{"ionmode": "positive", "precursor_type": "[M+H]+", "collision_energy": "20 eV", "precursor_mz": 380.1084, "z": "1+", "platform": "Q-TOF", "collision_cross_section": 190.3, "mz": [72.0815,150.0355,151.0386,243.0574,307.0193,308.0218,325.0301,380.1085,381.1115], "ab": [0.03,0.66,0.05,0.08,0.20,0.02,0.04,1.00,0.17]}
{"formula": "C17H18FN3O4S", "fragments": "307.0193 C13H8FN2O4S+; 243.0574 C13H8FN2O2+; 150.0355 C8H5FNO+", "smiles": "n1(Cc2nc3cc(F)ccc3o2)cc(S(=O)(=O)N(CC)CC)ccc1=O"}
